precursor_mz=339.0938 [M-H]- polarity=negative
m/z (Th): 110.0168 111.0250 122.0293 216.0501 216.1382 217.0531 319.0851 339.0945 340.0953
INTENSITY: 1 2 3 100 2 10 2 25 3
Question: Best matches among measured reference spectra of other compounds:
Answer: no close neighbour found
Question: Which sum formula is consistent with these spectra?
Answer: C14H17FN4O3S
Question: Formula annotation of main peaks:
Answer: 216.0501 C9H11FNO2S-; 122.0293 C3H8NO2S-
Question: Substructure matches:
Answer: amide, sulfonamide, benzene ring, pyrazole, aryl fluoride
Question: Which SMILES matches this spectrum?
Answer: CC(C)NS(=O)(=O)c1ccc(F)c(C(=O)Nc2cnn(C)c2)c1
Question: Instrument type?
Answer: Bruker timsTOF Pro 2
Question: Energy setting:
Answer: 20 eV
Question: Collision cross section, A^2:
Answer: 181.4
